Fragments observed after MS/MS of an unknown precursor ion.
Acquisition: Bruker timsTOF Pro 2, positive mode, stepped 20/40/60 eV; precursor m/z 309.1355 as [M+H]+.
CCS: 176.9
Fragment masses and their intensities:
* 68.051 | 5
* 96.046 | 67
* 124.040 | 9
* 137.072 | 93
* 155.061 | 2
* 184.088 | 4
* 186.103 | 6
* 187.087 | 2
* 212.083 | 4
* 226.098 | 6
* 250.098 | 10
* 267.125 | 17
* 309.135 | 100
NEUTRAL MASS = 308.1273
PRECURSOR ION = C17H17N4O2+
FRAGMENTS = 267.125 C15H15N4O+, 186.103 C11H12N3+, 137.072 C7H9N2O+, 124.040 C6H6NO2+, 96.046 C5H6NO+
FORMULA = C17H16N4O2
RDBE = 12
GROUPS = amide; benzene ring
SMILES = Cc1nc(C)c(C(=O)N(C)c2ccc(-c3ccccc3)nn2)o1
